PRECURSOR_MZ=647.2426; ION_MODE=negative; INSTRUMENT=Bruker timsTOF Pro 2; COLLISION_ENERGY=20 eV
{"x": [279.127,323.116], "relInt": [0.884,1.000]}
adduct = [2M-H]-
formula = C16H21ClN2O3
smiles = CNC(=O)CC1CCN(C(C(=O)O)c2cccc(Cl)c2)CC1
name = 2-(3-chlorophenyl)-2-{4-[(methylcarbamoyl)methyl]piperidin-1-yl}acetic acid
